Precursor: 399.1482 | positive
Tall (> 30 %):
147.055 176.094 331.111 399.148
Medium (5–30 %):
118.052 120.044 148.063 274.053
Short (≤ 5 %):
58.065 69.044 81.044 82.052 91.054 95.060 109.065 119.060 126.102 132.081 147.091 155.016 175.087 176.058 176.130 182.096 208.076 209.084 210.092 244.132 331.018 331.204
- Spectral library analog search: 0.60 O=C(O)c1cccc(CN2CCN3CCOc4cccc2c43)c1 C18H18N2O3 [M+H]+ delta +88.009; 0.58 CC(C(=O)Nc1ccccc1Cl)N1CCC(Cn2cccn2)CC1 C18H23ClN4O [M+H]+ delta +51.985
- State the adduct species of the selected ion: [M+H]+
- Determine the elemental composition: C20H22N4O3S
- Interpreted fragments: 331.111 C17H19N2O3S+; 176.094 C10H12N2O+; 147.055 C8H7N2O+
- Functional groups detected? amide; aniline nitrogen; sulfonamide; benzene ring; imidazole
- Any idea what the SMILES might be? Cc1ccc(S(=O)(=O)Nc2ccccc2C(=O)NCCCn2ccnc2)cc1
- Which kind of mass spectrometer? Orbitrap ID-X
- Energy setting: merged NCE 20/30/60
